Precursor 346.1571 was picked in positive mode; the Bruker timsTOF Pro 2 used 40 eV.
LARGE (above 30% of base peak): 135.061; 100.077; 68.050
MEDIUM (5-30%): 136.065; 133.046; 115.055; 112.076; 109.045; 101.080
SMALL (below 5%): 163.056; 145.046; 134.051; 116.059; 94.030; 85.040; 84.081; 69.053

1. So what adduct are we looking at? [M+H]+
2. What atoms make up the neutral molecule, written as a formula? C18H20FN3O3
3. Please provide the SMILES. COC1CC(c2nc(C)no2)N(C(=O)CC=Cc2cccc(F)c2)C1
